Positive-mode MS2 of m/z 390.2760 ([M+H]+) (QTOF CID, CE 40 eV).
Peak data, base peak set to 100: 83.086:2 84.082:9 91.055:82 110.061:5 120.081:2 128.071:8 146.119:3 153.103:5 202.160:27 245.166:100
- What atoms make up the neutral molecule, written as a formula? C22H35N3O3
- SMILES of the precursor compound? CC1CN(Cc2ccccc2)CC(C)C1NC(=O)N1CCC(OCCO)CC1
